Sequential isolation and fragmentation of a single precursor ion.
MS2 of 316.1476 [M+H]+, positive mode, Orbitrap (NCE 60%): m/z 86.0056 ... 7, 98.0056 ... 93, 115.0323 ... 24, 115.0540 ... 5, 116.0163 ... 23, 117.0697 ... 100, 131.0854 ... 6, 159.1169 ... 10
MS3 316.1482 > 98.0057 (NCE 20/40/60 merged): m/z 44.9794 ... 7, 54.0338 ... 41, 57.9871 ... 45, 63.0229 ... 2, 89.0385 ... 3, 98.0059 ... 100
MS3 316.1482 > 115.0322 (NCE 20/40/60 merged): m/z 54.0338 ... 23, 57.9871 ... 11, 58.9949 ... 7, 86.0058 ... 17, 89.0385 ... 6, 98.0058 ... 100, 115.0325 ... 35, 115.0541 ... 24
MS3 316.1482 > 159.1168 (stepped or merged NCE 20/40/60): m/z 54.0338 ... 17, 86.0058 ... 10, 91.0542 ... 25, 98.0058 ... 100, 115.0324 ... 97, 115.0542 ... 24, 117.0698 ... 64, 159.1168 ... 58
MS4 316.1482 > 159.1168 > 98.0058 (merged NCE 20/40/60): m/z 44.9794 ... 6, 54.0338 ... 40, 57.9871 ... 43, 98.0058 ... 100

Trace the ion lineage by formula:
C17H22N3OS+ -(C13H18N2O)-> C4H4NS+
C17H22N3OS+ -(C13H15NO)-> C4H7N2S+
C17H22N3OS+ -(C5H7N3OS)-> C12H15+
Identify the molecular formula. C17H21N3OS. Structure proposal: CC1(C)CCC(NC(=O)NCc2nccs2)c2ccccc21.
